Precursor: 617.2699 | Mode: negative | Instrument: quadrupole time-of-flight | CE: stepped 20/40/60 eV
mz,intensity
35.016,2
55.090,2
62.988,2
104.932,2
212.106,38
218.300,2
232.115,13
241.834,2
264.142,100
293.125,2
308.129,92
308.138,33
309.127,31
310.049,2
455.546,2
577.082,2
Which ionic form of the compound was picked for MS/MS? [2M-H]-. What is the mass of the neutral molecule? 309.1376. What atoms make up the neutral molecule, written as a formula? C16H20FNO4. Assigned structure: COC1(C(=O)Nc2ccc(CC(=O)O)c(F)c2)CCCCC1.
